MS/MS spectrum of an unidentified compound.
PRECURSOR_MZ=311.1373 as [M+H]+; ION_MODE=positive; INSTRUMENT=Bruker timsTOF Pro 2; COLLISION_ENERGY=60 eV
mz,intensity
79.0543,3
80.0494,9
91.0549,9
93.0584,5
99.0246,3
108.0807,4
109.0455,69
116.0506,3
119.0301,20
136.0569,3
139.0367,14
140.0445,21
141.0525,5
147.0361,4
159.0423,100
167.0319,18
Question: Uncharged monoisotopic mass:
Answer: 310.1293
Question: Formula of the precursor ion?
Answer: C16H18F3N2O+
Question: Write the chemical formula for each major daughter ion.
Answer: 167.0319 C9H5F2O+, 159.0423 C8H6F3+, 108.0807 C7H10N+, 80.0494 C5H6N+, 79.0543 C6H7+
Question: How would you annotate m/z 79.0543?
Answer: C6H7+
Question: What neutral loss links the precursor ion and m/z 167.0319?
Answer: C7H13FN2
Question: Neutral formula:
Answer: C16H17F3N2O
Question: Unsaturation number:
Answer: 8
Question: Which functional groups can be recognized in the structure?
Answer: amide, nitrile, benzene ring, trifluoromethyl
Question: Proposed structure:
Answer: N#CCCN(CC1CC1)C(=O)Cc1cccc(C(F)(F)F)c1
